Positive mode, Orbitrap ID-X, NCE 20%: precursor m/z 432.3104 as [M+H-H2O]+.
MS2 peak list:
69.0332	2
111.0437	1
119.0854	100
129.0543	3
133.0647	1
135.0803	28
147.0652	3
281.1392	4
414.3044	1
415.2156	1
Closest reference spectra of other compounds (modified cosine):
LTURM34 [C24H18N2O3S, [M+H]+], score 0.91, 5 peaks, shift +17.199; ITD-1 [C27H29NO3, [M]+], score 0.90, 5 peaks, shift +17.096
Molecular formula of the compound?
C26H43NO5
